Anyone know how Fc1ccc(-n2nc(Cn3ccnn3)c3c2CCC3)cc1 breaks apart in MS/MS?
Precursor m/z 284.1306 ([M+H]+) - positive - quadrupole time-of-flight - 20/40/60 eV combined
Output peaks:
|mass/charge|Int. (%)|
|:---|:---|
|95.0300|6|
|122.0409|2|
|135.0482|5|
|174.0722|6|
|175.0790|5|
|187.0678|4|
|188.0884|3|
|215.0986|100|
